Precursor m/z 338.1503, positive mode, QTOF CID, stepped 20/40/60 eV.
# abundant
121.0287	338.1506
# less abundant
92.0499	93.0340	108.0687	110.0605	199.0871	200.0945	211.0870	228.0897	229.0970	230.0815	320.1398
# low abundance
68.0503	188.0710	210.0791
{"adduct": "[M+H]+", "formula": "C19H19N3O3", "smiles": "c1(NC(=O)c2cccc(OCc3c(C)noc3C)c2)ncccc1C"}
